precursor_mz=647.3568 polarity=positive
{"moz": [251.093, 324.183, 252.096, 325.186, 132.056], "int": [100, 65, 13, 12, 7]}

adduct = [2M+H]+
formula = C18H21N5O
groups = amide; aniline nitrogen; benzene ring; pyrazole; pyrimidine
smiles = c1cc(C(=O)N(CC)CC)ccc1NCc1cnc2ccnn2c1
instrument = Bruker timsTOF Pro 2
collision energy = stepped 20/40/60 eV
ccs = 236.2
